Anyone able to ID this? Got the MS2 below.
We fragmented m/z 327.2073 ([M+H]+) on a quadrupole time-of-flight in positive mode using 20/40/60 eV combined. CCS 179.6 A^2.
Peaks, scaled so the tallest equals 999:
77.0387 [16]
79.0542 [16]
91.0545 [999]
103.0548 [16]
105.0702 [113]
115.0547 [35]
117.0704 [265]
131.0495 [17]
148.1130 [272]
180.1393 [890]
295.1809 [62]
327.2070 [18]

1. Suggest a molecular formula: C20H26N2O2
2. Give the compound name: 3-(1-methoxy-3-phenylpropan-2-yl)-3-methyl-1-[(3-methylphenyl)methyl]urea
3. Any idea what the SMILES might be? COCC(Cc1ccccc1)N(C)C(=O)NCc1cccc(C)c1
